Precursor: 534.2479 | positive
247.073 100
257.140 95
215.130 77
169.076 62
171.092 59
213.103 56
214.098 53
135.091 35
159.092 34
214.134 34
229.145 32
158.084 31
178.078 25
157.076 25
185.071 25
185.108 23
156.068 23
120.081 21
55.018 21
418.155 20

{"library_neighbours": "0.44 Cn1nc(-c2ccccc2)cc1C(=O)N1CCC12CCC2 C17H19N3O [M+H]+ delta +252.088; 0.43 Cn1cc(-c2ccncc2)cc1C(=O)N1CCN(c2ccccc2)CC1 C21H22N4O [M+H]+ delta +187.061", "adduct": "[M+H]+", "neutral_mass": "533.2402", "candidate_formulas": "C30H30F3N5O (+0.7 ppm), C18H34F3N7O8 (-2.8 ppm), C18H38F6N5O2PS (+3.4 ppm), C23H36FN3O10 (+4.0 ppm); 137 CHNOPSFCl formulas within 5 ppm", "formula": "C30H30F3N5O", "fragments": "257.140 C14H17N4O+, 215.130 C12H15N4+, 213.103 C13H13N2O+", "smiles": "c1(-c2cc(CCC(=O)NC)n(-c3ccc(N4CCNCC4)cc3)n2)ccc(-c2ccc(C(F)(F)F)cc2)cc1", "name": "ILK-IN-2", "instrument": "Orbitrap ID-X", "collision_energy": "NCE 60"}
